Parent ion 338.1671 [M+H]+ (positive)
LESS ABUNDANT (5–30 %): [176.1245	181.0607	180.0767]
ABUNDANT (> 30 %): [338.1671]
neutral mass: 337.1602
formula: C17H21F2N3O2
fragments: 180.0767 C8H10N3O2+, 176.1245 C9H16F2N+
smiles: O=C(c1cnc(C2CC2)[nH]c1=O)N1C2CCC1CC(CC(F)F)C2
instrument: Orbitrap ID-X
collision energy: 20% (normalized)
